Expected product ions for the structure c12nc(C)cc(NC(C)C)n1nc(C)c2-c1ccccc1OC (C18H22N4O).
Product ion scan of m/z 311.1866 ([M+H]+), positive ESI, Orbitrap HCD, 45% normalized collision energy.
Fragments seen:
s (>30%): 254.116 / 269.140
m (5-30%): 311.187 / 86.060 / 296.164 / 228.113 / 82.029 / 213.090 / 238.121
w (<5%): 239.093 / 253.108 / 197.095 / 68.049 / 137.071 / 185.095 / 237.114
